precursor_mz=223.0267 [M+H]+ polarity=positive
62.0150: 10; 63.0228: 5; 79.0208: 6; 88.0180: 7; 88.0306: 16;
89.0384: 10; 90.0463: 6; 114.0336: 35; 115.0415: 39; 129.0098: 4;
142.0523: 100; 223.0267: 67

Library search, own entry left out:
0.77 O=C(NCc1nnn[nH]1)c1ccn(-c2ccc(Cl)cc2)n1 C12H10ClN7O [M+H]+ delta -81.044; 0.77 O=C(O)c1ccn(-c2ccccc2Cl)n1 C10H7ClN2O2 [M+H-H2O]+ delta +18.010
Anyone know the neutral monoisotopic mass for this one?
222.0196
Best-fit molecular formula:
C10H7ClN2O2
Precursor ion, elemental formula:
C10H8ClN2O2+
Which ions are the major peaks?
142.0523 C9H6N2+
RDB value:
8
Write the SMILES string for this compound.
O=C(O)c1ccn(-c2ccc(Cl)cc2)n1
Instrument:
Orbitrap ID-X, MSn scans merged into one pseudo-MS2
CE:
NCE 20/40/60 merged
